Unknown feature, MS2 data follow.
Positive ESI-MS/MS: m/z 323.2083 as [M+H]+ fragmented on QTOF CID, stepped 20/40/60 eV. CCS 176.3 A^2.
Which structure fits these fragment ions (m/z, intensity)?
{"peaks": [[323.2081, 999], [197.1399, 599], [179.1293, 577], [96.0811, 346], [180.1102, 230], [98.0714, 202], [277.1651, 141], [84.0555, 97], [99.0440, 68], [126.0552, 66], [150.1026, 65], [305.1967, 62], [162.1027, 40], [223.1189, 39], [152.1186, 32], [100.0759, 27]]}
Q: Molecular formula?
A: C16H26N4O3
Q: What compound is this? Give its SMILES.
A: CCOC1CC(C(=O)N2CCCC(O)(Cc3nncn3C)C2)C1
